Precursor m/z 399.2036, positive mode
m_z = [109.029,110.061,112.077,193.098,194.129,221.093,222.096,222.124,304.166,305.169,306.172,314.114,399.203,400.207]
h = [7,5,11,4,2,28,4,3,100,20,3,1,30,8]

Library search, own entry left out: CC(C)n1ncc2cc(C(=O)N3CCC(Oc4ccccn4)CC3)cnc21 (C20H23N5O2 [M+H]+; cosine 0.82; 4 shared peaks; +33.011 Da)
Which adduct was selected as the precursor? [M+H]+
Formula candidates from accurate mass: C16H29F3N4O2S (0.0 ppm), C21H26N4O4 (+2.3 ppm), C14H23FN10O3 (+6.2 ppm), C11H27ClF4N8O (+7.7 ppm); 89 CHNOPSFCl formulas within 10 ppm
Which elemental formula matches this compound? C21H26N4O4
Annotate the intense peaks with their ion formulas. 304.166 C16H22N3O3+; 221.093 C11H13N2O3+; 112.077 C6H10NO+
Name: 1-({5-[4-(piperidine-1-carbonyl)piperazine-1-carbonyl]furan-2-yl}methyl)-1,2-dihydropyridin-2-one
Report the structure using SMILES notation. O=C(c1ccc(Cn2ccccc2=O)o1)N1CCN(C(=O)N2CCCCC2)CC1
Which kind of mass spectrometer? Bruker timsTOF Pro 2
Collision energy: 20 eV
CCS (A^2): 189.0
